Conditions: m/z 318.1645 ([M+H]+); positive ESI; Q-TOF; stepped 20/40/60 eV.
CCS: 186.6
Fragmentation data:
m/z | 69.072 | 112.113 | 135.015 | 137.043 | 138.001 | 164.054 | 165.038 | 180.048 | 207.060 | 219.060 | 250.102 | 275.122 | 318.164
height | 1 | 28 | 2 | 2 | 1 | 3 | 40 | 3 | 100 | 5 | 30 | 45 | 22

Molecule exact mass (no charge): 317.1562
Possible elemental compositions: C17H23N3OS (+3.3 ppm), C9H19F4N7O (-4.7 ppm), C19H21F2NO (-6.0 ppm), C14H19N7O2 (-8.8 ppm); 31 CHNOPSFCl formulas within 10 ppm
What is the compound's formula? C17H23N3OS
Putative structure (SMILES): C1CCc2cc(-c3nnc(CN(C)C(C)C4CC4)o3)sc2C1
